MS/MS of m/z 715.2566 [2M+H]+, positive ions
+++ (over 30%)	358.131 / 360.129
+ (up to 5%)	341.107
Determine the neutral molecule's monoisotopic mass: 357.1244
Empirical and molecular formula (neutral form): C19H20ClN3O2
Instrument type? Bruker timsTOF Pro 2
CE: 20 eV
CCS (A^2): 254.0
